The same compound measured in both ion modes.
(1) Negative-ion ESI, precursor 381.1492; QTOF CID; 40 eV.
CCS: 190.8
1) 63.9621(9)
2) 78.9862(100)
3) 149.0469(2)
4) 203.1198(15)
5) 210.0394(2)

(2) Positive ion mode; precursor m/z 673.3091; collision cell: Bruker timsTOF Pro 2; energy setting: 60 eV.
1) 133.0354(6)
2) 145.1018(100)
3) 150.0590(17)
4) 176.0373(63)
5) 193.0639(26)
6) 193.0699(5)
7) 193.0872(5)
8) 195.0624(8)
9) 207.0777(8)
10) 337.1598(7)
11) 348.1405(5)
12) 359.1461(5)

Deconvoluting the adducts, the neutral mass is 336.1510 from 381.1492 as [M+HCOO]-, 336.1509 from 673.3091 as [2M+H]+.
What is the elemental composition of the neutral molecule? C17H24N2O3S
Top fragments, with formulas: from the [M+HCOO]- precursor, 203.1198 C12H15N2O-, 78.9862 CH3O2S-, 63.9621 O2S-
SMILES: C1(NC(=O)N2CCC(S(C)(=O)=O)C2)CCC(C)c2ccccc21
